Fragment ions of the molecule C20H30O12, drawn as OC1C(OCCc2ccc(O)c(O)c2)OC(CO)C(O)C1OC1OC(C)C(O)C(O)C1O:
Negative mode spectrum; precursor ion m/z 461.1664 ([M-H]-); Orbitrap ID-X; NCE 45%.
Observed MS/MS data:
59.0132  0.196
71.0132  0.300
85.0288  0.181
89.0238  0.126
95.0132  0.139
101.0237  0.071
113.0237  1.000
119.0343  0.031
135.0444  0.491
143.0341  0.030
153.0549  0.034
161.0446  0.032
297.0967  0.034
315.1075  0.081
